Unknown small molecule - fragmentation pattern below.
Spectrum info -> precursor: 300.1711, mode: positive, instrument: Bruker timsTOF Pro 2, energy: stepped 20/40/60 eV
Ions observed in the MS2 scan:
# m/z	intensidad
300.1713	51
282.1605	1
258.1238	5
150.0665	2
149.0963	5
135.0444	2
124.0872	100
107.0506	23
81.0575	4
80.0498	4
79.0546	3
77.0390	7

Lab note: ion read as [M+H]+, so M = 300.1711 - 1.0073 = 299.1638 Da.
23 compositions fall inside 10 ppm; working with C17H21N3O2 (+1.5 ppm; RDBE 9).
Working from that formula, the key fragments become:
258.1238 C14H16N3O2+, loss of propene (C3H6)
149.0963 C10H13O+, loss of C7H9N3O
124.0872 C6H10N3+, loss of C11H12O2
107.0506 C7H7O+, loss of C10H15N3O
79.0546 C6H7+, loss of C11H15N3O2
77.0390 C6H5+, loss of C11H17N3O2; phenyl
The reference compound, Cc1cc(NC(=O)Cc2cccc(OC(C)C)c2)nnc1C, has the formula C17H21N3O2.
